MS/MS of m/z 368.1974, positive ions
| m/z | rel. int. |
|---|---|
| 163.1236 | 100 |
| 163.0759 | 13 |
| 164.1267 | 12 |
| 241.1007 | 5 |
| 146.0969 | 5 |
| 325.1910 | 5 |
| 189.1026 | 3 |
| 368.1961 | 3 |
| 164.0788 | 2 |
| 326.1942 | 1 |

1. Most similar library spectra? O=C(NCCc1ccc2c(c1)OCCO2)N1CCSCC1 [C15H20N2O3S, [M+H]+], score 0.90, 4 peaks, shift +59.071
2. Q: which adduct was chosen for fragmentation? [M+H]+
3. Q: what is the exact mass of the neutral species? 367.1896
4. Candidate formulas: C21H25N3O3 (+1.4 ppm), C15H26N7O2P (+4.3 ppm), C12H30N7O2PS (-4.9 ppm), C14H22FN9O2 (+5.6 ppm), C21H25F4N (-6.0 ppm); 48 CHNOPSFCl formulas within 10 ppm
5. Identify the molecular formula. C21H25N3O3
6. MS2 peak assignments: 325.1910 C20H25N2O2+, 189.1026 C11H13N2O+, 163.1236 C10H15N2+, 163.0759 C10H11O2+, 146.0969 C10H12N+
7. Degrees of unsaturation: 11
8. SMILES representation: CN1CCN(C(=O)NCc2cccc3c2OCCCO3)Cc2ccccc21
9. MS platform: Bruker timsTOF Pro 2
10. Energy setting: 20 eV
11. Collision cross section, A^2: 181.5
